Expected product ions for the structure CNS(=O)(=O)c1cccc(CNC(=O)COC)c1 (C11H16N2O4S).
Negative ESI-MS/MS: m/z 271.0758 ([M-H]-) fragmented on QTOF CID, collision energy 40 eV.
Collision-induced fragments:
m/z: 63.9616 Int.: 13 "O2S-"; m/z: 64.9704 Int.: 43 "HO2S-"; m/z: 88.0409 Int.: 52 "C3H6NO2-"; m/z: 93.9973 Int.: 100 "CH4NO2S-"; m/z: 106.0662 Int.: 9 "C7H8N-"; m/z: 107.0511 Int.: 5; m/z: 132.0455 Int.: 6 "C8H6NO-"; m/z: 133.0759 Int.: 18; m/z: 133.0802 Int.: 6; m/z: 155.0191 Int.: 9 "C7H7O2S-"; m/z: 170.0279 Int.: 19; m/z: 197.0418 Int.: 6 "C8H9N2O2S-"
CCS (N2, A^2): 163.0
